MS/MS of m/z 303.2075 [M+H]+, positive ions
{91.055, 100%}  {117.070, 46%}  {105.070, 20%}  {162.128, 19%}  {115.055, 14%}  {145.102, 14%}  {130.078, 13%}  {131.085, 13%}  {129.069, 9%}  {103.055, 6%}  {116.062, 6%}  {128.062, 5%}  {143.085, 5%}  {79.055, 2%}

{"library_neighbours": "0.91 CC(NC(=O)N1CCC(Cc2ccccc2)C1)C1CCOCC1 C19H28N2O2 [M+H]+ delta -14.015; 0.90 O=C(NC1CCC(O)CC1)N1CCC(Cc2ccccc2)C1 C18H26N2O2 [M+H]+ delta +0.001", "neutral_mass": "302.1994", "formula": "C18H26N2O2", "fragments": "162.128 C11H16N+; 117.070 C9H9+; 115.055 C9H7+; 105.070 C8H9+; 91.055 C7H7+", "diagnostic_ions": "91.055 = benzyl/tropylium", "rdbe": "7", "groups": "amide; benzene ring; pyrrolidine", "smiles": "C1(Cc2ccccc2)CCN(C(=O)CNC(=O)C(C)(C)C)C1", "instrument": "Bruker timsTOF Pro 2", "collision_energy": "60 eV", "ccs": "177.3"}
